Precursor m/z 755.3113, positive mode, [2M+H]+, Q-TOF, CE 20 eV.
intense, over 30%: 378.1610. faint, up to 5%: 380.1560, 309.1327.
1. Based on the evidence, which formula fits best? C17H23N5O3S
2. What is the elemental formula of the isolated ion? C34H47N10O6S2+
